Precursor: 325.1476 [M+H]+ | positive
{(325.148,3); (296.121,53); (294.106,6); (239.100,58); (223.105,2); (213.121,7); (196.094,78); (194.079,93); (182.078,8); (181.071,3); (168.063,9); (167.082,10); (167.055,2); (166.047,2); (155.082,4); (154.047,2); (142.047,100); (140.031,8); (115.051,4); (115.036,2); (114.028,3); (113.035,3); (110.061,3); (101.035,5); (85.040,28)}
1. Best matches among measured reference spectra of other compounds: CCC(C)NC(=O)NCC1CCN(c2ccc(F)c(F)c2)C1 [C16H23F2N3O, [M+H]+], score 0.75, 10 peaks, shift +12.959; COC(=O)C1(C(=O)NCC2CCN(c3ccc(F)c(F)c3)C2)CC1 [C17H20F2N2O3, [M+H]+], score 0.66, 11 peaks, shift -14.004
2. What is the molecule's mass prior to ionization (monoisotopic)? 324.1398
3. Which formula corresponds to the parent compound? C15H18F2N4O2
4. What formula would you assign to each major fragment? 196.094 C11H12F2N+, 194.079 C11H10F2N+, 142.047 C7H6F2N+
5. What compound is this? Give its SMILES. O=C1NCC(C(=O)NCC2CCN(c3ccc(F)c(F)c3)C2)N1
6. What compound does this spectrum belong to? N-{[1-(3,4-difluorophenyl)pyrrolidin-3-yl]methyl}-2-oxoimidazolidine-4-carboxamide
7. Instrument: Bruker timsTOF Pro 2
8. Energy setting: 40 eV
9. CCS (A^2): 174.1
